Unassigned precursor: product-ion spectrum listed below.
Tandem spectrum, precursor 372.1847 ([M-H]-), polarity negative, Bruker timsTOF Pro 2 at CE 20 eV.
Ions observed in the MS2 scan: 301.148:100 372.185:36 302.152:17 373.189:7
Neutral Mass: 373.1914
Precursor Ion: C19H23FN5O2-
Fragments: 301.148 C16H18FN4O-
Formula: C19H24FN5O2
Rdbe: 10
Groups: amide; tertiary amine; benzene ring; piperidine; pyrazole; aryl fluoride
Smiles: NC(=O)CCn1ccc(NC(=O)C2CCCN(Cc3cccc(F)c3)C2)n1
